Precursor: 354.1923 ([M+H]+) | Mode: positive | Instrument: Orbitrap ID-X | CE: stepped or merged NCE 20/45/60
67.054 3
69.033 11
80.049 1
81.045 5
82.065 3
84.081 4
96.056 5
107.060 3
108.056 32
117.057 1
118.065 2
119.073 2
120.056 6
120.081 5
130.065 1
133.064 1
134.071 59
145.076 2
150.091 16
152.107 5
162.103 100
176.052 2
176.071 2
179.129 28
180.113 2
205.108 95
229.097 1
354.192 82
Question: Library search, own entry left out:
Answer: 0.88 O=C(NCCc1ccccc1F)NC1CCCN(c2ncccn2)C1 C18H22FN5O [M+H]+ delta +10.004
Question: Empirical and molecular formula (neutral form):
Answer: C19H23N5O2
Question: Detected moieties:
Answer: amide; pyridine; piperidine
Question: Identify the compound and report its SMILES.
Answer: O=C(NC1CCCN(c2cccnn2)C1)C1CCOC1c1cccnc1
